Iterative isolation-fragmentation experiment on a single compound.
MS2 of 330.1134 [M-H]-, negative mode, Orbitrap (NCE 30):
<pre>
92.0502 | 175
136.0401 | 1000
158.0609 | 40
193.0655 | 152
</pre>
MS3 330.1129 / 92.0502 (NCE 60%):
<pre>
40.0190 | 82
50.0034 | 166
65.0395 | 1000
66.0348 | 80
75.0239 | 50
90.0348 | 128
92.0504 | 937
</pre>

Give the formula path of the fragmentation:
C21H16NO3-, minus C15H10O3 gives C6H6N-
1. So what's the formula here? C21H17NO3
2. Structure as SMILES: CC(=CC(=O)Nc1ccccc1C(=O)O)c1ccc2ccccc2c1
